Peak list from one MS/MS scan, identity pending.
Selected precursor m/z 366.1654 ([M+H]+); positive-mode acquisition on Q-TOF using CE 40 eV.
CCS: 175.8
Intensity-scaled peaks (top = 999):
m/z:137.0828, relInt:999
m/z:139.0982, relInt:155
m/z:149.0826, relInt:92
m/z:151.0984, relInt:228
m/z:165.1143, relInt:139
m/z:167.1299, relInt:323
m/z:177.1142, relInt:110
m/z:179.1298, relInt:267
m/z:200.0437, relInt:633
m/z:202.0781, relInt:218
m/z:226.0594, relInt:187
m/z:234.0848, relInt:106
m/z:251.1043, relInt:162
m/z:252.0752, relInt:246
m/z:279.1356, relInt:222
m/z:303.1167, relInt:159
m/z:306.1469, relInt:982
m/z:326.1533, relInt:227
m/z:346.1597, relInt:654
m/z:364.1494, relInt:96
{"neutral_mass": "365.1576", "neutral_losses": "FH (hydrogen fluoride) to 346.1597", "formula": "C16H18F3N7", "rdbe": "10", "smiles": "CN(C)c1n[nH]c(C2CCN(c3ccc(C(F)(F)F)c(C#N)n3)CC2)n1"}
